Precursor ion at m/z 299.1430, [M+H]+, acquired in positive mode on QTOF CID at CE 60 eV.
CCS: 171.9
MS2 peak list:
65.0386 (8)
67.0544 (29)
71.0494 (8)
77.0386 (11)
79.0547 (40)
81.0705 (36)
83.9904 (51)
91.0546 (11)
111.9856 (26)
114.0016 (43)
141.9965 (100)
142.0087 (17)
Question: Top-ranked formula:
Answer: C14H22N2O3S
Question: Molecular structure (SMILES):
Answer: CCC1(CC)C(NC(=O)c2csc(CO)n2)CC1OC
